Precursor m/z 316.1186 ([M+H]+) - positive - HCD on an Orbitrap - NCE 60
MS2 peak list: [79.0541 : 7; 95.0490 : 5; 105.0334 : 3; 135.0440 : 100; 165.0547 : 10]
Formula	C17H17NO5
Smiles	c1cc(CNC(=O)c2c(OC)cccc2OC)cc2c1OCO2
